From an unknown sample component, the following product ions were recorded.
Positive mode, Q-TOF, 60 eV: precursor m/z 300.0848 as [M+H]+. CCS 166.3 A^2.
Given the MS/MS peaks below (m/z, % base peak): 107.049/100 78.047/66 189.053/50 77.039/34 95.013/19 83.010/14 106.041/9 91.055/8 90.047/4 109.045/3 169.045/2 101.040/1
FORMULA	C14H12F3NO3
SMILES	O=C(NCc1ccc(OCC(F)(F)F)cc1)c1ccco1
